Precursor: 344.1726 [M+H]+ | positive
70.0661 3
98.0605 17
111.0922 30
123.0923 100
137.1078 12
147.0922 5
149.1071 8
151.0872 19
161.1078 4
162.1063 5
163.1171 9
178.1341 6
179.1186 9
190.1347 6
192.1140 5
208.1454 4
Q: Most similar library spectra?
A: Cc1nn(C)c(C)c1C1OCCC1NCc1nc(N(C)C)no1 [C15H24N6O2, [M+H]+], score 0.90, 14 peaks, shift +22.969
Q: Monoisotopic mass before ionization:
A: 343.1644
Q: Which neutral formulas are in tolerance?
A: C11H27Cl2N7O (-0.3 ppm), C17H21N5O3 (+2.6 ppm), C13H26FNO8 (+3.1 ppm); 42 CHNOPSFCl formulas within 10 ppm
Q: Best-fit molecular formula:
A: C17H21N5O3
Q: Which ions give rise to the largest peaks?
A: 151.0872 C8H11N2O+, 137.1078 C8H13N2+, 123.0923 C7H11N2+, 111.0922 C6H11N2+, 98.0605 C5H8NO+
Q: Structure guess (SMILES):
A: Cc1nn(C)c(C)c1C1OCCC1NCc1nc(-c2ccco2)no1
Q: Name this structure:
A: (2R,3S)-N-{[3-(furan-2-yl)-1,2,4-oxadiazol-5-yl]methyl}-2-(1,3,5-trimethyl-1H-pyrazol-4-yl)oxolan-3-amine
Q: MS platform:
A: Bruker timsTOF Pro 2
Q: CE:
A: 40 eV
Q: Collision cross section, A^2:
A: 169.4
